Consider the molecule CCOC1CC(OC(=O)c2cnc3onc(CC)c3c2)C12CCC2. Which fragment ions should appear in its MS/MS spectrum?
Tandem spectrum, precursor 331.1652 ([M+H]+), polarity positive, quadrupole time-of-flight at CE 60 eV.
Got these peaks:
strong (>30%): 119.0245 165.0303
medium (5-30%): 77.0385 82.0289 91.0294 91.0548 93.0448 103.0295 109.0401 137.0352 147.0197
weak (<5%): 64.0182 66.0339 67.0541 76.0182 81.0448
Ion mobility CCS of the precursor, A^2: 186.8
